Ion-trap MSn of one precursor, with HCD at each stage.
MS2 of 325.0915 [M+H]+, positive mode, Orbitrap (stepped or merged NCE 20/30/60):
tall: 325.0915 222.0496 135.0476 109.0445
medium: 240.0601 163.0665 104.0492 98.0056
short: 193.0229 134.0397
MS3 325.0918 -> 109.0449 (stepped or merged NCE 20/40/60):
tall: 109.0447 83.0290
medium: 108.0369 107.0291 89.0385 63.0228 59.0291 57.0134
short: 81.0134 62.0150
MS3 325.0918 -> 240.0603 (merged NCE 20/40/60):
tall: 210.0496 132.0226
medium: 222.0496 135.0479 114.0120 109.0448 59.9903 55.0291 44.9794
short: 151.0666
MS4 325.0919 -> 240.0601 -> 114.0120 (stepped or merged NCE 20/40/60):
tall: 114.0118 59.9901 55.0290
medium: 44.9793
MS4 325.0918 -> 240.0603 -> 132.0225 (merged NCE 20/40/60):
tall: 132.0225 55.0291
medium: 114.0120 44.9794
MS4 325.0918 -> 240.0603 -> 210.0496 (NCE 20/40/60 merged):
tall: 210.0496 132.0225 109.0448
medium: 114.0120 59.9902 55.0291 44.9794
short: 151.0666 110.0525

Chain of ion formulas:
C17H14FN4S+ -(C10H8N4S)-> C7H6F+
1. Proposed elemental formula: C17H13FN4S
2. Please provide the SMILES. Fc1ccc(Cc2nc3n(n2)N=C(c2ccccc2)CS3)cc1
3. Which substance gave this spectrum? 2-(4-fluorobenzyl)-6-phenyl-7H-[1,2,4]triazolo[5,1-b][1,3,4]thiadiazine
